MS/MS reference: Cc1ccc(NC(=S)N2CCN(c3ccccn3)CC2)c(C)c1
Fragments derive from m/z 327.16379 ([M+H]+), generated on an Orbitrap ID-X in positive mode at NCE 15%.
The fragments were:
121.07588(0.06) "C7H9N2+" | 164.11818(1.00) "C9H14N3+" | 206.07462(0.89) "C10H12N3S+" | 327.16338(0.22) "C18H23N4S+"
